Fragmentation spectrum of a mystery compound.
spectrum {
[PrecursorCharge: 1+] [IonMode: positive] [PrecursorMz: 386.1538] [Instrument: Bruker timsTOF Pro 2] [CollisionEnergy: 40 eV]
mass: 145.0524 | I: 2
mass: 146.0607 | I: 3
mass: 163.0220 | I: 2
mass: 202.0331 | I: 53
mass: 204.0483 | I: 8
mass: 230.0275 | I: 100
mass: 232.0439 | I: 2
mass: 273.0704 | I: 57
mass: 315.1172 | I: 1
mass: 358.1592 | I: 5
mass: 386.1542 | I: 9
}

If [M+H]+ is correct, the neutral compound is 386.1538 - 1.0073 = 385.1465 Da.
Formula: C20H23N3O3S, +1.3 ppm, RDBE 11 (one of 103 candidates at 10 ppm).
The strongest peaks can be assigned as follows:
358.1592 C19H24N3O2S+, loss of carbon monoxide (CO)
273.0704 C14H13N2O2S+, loss of C6H11NO
230.0275 C12H8NO2S+, loss of C8H16N2O
204.0483 C11H10NOS+, loss of C9H14N2O2
202.0331 C11H8NOS+, loss of C9H16N2O2
Assign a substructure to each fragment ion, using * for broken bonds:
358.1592 *NCCN(C(=O)c1cnc(-c2ccc3c(c2)CCO3)s1)C(*)CC(C)C
273.0704 *CCN(*)C(=O)c1cnc(-c2ccc3c(c2)CCO3)s1
230.0275 *C(=O)c1cnc(-c2ccc3c(c2)CCO3)s1
204.0483 *c1cnc(-c2ccc3c(c2)CCO3)s1
Candidate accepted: CC(C)CC1C(=O)NCCN1C(=O)c1cnc(-c2ccc3c(c2)CCO3)s1, C20H23N3O3S.
Spatial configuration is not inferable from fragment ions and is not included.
